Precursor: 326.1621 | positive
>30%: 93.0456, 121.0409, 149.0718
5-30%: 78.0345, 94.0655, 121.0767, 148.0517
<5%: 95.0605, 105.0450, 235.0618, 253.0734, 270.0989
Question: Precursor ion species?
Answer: [M+H]+
Question: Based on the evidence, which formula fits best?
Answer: C17H19N5O2
Question: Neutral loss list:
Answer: C4H11N (diethylamine) to 253.0734
Question: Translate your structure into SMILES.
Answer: [nH]1c(=O)[nH]c2ccc(NC(=O)c3ccc(N(CC)CC)nc3)cc12
Question: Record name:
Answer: 6-(diethylamino)-N-(2-oxo-2,3-dihydro-1H-1,3-benzodiazol-5-yl)pyridine-3-carboxamide
Question: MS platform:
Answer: Bruker timsTOF Pro 2
Question: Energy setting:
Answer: 60 eV
Question: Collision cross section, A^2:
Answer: 188.8
